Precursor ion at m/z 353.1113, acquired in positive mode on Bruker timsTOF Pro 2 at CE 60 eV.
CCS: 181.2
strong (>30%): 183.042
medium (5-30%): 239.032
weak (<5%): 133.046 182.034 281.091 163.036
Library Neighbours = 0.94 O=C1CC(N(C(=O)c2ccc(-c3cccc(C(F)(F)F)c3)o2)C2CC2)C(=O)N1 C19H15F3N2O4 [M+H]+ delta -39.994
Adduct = [M+H]+
Formula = C17H15F3N2O3
Fragments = 239.032 C12H6F3O2+, 183.042 C10H6F3+
Name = 1-{5-[3-(trifluoromethyl)phenyl]furan-2-carbonyl}-1,4-diazepan-5-one
Smiles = O=C1CCN(C(=O)c2ccc(-c3cccc(C(F)(F)F)c3)o2)CCN1
